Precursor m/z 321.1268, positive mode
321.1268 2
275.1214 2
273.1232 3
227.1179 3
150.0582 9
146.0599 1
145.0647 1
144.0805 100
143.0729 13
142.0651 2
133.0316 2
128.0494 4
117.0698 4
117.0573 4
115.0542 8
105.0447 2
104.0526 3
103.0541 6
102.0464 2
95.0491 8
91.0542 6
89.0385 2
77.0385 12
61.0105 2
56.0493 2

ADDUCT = [M+H]+
NEUTRAL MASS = 320.1195
FORMULA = C16H20N2O3S
DIAGNOSTIC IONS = 77.0385 = phenyl
SMILES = CSCCC(NC(=O)Cc1c(C)[nH]c2ccccc12)C(=O)O
INSTRUMENT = Orbitrap ID-X, MSn scans merged into one pseudo-MS2
COLLISION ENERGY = NCE 20/30/40/60 merged
